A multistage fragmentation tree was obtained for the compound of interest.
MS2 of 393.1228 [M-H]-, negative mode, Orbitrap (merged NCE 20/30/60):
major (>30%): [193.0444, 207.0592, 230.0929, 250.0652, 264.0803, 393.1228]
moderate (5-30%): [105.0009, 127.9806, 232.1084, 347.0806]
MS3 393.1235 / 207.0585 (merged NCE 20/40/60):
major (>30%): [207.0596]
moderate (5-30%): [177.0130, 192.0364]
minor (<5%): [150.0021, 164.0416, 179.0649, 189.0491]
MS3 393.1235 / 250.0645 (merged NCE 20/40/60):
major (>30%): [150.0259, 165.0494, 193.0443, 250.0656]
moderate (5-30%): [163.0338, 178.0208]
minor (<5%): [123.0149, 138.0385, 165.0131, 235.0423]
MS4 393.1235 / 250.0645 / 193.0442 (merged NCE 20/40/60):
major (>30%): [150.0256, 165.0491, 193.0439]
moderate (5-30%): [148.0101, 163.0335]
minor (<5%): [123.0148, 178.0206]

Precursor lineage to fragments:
C17H21N4O5S-, minus C6H9NO3 gives C11H12N3O2S-, minus C2H3NO gives C9H9N2OS-
Q: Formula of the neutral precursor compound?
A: C17H22N4O5S
Q: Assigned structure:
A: c1(=O)n(C)c(=O)c2c(SCC(=O)NCC(=O)OCC)c(CC)cnc2n1C
